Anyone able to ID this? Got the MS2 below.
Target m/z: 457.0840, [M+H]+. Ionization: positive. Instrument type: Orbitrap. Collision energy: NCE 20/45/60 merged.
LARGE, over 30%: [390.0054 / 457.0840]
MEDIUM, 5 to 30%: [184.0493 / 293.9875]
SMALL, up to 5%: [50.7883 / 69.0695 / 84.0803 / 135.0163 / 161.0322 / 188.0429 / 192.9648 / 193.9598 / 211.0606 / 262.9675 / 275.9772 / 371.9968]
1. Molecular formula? C19H20BrF3N4O
2. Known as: 5-(4-bromophenyl)-2-(1-piperidinylcarbonyl)-7-(trifluoromethyl)-4,5,6,7-tetrahydropyrazolo[1,5-a]pyrimidine
3. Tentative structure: O=C(c1cc2n(n1)C(C(F)(F)F)CC(c1ccc(Br)cc1)N2)N1CCCCC1
